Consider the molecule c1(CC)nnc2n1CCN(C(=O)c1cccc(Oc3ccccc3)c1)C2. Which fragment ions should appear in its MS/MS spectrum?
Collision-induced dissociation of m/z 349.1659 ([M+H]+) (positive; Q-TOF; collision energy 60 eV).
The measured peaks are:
115.055 57
141.070 100
168.057 4
169.065 8
197.061 6
Collision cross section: 185.2
